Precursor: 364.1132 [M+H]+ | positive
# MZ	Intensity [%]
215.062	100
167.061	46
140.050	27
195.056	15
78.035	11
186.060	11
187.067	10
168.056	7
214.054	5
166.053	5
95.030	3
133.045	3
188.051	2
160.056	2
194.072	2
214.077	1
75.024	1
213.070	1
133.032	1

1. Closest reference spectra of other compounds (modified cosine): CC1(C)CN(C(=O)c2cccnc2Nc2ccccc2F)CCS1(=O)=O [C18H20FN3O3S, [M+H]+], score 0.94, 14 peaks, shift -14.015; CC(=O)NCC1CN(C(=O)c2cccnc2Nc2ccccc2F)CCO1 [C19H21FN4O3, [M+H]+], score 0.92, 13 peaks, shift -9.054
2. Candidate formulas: C17H18FN3O3S (+1.7 ppm), C10H15F2N9O2S (+6.0 ppm), C11H23ClFN3O5S (+7.8 ppm), C13H22Cl2F3N3O (-9.0 ppm); 106 CHNOPSFCl formulas within 10 ppm
3. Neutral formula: C17H18FN3O3S
4. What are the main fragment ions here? 215.062 C12H8FN2O+, 187.067 C11H8FN2+
5. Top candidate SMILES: O=C(NCC1CCS(=O)(=O)C1)c1cccnc1Nc1ccccc1F
6. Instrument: Bruker timsTOF Pro 2
7. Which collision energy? 60 eV
8. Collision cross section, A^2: 186.4
